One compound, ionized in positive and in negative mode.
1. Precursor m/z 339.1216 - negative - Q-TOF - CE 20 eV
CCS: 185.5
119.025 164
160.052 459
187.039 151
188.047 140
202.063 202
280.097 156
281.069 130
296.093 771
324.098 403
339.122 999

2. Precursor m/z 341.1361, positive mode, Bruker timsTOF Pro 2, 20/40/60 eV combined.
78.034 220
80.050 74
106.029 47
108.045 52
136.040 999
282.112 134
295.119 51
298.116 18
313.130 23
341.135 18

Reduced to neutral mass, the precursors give 340.1289 from 339.1216 as [M-H]-; 340.1288 from 341.1361 as [M+H]+.
1. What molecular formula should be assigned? C16H16N6O3
2. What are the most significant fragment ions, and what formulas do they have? from the [M+H]+ precursor, 136.040 C7H6NO2+, 108.045 C6H6NO+, 106.029 C6H4NO+, 80.050 C5H6N+, 78.034 C5H4N+
3. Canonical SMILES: COc1ccc(NC(=O)c2cccnc2OC)cc1-n1nnnc1C
4. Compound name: 2-methoxy-N-[4-methoxy-3-(5-methyl-1H-1,2,3,4-tetrazol-1-yl)phenyl]pyridine-3-carboxamide
